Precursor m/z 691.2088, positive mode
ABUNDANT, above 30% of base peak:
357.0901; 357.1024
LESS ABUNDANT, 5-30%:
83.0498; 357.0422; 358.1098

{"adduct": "[2M+Na]+", "neutral_mass": "334.1100", "formula": "C15H18N4O3S", "fragments": "83.0498 C5H7O+", "smiles": "COCC1(NC(=O)c2cnc(-c3ncccn3)s2)CCOCC1", "instrument": "Bruker timsTOF Pro 2", "collision_energy": "60 eV", "ccs": "269.7"}
